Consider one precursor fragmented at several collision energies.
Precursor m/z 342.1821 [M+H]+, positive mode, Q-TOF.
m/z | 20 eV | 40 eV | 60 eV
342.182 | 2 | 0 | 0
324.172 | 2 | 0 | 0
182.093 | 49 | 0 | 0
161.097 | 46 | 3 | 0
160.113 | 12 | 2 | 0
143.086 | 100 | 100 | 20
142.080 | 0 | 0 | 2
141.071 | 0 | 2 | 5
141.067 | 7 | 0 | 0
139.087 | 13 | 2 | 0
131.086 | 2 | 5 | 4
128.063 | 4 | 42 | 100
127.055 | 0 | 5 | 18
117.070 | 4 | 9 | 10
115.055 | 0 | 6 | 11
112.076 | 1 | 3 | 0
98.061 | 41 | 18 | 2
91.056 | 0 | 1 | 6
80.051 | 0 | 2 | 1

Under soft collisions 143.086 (C11H11+) leads; under hard collisions 128.063 (C10H8+) leads.
Q: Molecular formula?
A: C19H23N3O3
Q: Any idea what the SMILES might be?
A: Cc1noc(C2CC2)c1NC(=O)NC1(CO)CCCc2ccccc21
